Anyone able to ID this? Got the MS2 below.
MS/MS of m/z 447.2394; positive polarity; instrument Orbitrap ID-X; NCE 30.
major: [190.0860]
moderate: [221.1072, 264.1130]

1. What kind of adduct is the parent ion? [M+H]+
2. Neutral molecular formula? C26H30N4O3
3. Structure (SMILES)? Cc1nc2ccccc2c(=O)n1CC1CCN(C(=O)c2ccc(N3CCOCC3)cc2)CC1
